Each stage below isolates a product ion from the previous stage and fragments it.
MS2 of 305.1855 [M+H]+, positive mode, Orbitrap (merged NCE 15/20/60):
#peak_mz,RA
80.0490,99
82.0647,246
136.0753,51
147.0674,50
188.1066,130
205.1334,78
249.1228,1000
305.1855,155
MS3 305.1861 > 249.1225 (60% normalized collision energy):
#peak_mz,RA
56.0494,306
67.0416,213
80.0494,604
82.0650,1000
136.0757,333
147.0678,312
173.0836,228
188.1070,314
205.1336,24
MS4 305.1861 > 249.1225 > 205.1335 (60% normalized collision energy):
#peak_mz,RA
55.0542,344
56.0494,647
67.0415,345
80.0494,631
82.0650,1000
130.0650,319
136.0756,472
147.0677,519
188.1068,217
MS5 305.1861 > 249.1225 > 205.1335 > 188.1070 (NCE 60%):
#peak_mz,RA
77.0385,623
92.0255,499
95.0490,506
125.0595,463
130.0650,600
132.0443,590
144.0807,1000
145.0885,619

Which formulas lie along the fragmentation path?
C17H25N2O3+ -(C4H8)-> C13H17N2O3+ -(CO2)-> C12H17N2O+ -(H3N)-> C12H14NO+
{"formula": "C17H24N2O3", "smiles": "COc1cccc(N2CC3CC2CN3C(=O)OC(C)(C)C)c1"}
